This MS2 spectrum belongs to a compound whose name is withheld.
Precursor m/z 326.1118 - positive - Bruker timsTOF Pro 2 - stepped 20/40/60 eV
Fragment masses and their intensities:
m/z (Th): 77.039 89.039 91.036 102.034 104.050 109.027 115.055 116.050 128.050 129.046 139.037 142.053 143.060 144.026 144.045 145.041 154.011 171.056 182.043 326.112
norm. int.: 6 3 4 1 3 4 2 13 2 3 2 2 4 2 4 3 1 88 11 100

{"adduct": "[M+H]+", "formula": "C15H14F3N3O2", "groups": "amide, alcohol, benzene ring, pyrrolidine, pyrazole, trifluoromethyl", "smiles": "O=C(c1cnn(-c2ccccc2)c1)N1CCC(O)(C(F)(F)F)C1"}
